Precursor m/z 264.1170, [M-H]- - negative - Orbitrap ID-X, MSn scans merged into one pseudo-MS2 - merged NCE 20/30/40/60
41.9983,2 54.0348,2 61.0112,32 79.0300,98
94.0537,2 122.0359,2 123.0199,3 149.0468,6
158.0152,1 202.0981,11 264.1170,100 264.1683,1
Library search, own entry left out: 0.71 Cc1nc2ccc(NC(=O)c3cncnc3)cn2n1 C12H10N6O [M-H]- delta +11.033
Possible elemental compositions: C11H21FNO3P (-0.1 ppm), C12H21ClFNO2 (-0.8 ppm), C10H17F2N3O3 (+1.8 ppm), C13H19N3OS (-2.3 ppm); 6 CHNOPSFCl formulas within 5 ppm
Q: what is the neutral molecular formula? C13H19N3OS
Assigned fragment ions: 202.0981 C11H12N3O-, 79.0300 C4H3N2-, 61.0112 C2H5S-
Present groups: amide, thioether, pyrimidine
Q: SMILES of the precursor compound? CCSC1CCCC(NC(=O)c2cncnc2)C1
